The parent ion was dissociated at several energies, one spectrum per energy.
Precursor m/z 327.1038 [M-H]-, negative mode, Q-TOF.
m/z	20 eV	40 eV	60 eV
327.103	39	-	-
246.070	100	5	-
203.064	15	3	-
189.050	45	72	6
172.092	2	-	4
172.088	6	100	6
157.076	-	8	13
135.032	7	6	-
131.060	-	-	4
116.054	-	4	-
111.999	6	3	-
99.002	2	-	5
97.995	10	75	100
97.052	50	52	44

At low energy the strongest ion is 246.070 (C12H12N3OS-), but at high energy 97.995 (C3H2N2S-) outgrows it.
{"formula": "C15H16N6OS", "smiles": "Cc1ccccc1-n1ccnc1SCC(=O)NCc1c[nH]nn1"}
